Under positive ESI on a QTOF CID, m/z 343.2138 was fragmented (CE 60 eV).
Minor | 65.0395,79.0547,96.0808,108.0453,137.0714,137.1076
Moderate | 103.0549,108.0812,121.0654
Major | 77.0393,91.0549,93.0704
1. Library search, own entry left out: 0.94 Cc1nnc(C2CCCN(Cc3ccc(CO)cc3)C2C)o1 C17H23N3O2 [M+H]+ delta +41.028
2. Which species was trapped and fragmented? [M+H]+
3. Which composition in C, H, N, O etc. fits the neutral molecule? C19H26N4O2
4. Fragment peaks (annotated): 121.0654 C8H9O+; 108.0812 C7H10N+; 103.0549 C8H7+; 93.0704 C7H9+; 91.0549 C7H7+; 79.0547 C6H7+; 77.0393 C6H5+
5. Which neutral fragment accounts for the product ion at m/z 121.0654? C11H18N4O
6. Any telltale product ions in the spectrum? 91.0549 = benzyl/tropylium, 77.0393 = phenyl
7. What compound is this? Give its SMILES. CN1CCC2(c3nc(C)no3)CN(Cc3ccc(CO)cc3)CC2C1
